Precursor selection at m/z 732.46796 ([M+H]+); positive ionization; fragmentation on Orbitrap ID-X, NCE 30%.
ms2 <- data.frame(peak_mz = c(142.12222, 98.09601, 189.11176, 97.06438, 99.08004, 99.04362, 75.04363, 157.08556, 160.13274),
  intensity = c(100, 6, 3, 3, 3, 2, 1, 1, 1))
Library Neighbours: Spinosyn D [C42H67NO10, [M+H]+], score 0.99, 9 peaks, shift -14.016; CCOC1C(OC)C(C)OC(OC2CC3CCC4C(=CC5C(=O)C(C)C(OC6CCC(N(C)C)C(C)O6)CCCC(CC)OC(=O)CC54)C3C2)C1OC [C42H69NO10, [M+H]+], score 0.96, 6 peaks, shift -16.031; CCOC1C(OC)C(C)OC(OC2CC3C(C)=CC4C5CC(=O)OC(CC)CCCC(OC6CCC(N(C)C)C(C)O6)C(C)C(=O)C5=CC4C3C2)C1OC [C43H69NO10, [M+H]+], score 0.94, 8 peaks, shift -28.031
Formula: C41H65NO10
Name: Spinosyn A
Smiles: C1CC(N(C)C)C(C)OC1OC1CCCC(CC)OC(=O)CC2C(=CC3C2C=CC2CC(OC4OC(C)C(OC)C(OC)C4OC)CC23)C(=O)C1C
